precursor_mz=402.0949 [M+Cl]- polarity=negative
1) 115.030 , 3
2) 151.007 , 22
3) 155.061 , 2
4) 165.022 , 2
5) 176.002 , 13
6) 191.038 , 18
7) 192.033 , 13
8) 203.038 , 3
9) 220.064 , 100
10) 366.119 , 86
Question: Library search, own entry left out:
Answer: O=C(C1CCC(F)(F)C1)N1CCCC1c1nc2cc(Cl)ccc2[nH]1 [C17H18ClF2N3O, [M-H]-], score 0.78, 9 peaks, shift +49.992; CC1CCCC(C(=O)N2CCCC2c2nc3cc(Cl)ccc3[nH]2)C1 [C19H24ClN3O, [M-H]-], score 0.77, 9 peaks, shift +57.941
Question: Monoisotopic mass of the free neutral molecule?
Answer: 367.1263
Question: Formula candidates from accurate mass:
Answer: C18H22FNO4S (+0.4 ppm), C18H20ClF2N3O (-2.2 ppm), C12H26N5O2PS2 (-2.9 ppm), C13H22F5NO3S (+3.9 ppm); 44 CHNOPSFCl formulas within 5 ppm
Question: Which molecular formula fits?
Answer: C18H20ClF2N3O
Question: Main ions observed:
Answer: 366.119 C18H19ClF2N3O-, 220.064 C11H11ClN3-, 151.007 C7H4ClN2-
Question: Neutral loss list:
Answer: ClH (hydrogen chloride) to 366.119
Question: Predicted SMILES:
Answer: O=C(C1CCC(F)(F)CC1)N1CCCC1c1nc2ccc(Cl)cc2[nH]1
Question: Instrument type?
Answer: Orbitrap ID-X, MSn scans merged into one pseudo-MS2
Question: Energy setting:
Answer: stepped or merged NCE 15/20/40/60
